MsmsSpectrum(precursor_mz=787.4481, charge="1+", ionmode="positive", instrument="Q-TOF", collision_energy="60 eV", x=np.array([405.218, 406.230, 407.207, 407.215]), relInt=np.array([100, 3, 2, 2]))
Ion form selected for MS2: [2M+Na]+. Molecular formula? C20H34N2O3S.
